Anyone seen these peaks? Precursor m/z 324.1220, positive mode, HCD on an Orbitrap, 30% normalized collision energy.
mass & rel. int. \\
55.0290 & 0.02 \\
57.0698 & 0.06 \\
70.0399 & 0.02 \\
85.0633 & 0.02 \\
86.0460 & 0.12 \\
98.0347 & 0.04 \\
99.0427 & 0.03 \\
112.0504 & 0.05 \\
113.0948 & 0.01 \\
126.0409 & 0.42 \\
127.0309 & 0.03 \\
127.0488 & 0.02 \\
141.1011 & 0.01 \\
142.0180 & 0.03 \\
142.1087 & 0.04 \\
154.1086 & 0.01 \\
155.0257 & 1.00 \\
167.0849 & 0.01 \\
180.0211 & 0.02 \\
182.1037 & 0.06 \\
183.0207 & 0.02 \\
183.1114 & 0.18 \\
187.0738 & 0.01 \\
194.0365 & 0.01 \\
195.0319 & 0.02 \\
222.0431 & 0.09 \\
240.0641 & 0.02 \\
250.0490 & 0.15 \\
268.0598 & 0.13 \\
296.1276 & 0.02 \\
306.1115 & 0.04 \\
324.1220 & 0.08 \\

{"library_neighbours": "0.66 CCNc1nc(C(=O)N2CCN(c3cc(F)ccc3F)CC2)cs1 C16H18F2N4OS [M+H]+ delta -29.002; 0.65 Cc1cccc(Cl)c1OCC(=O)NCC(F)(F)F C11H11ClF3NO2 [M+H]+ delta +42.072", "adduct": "[M+H]+", "formula": "C14H18ClN5O2", "smiles": "CCCCn1nnc(NC(=O)COc2ccc(Cl)cc2C)n1", "name": "N-(2-butyl-2H-tetrazol-5-yl)-2-(4-chloro-2-methylphenoxy)acetamide"}
